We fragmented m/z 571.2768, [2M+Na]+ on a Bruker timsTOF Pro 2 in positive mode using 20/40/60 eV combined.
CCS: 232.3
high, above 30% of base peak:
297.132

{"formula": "C14H18N4O2"}
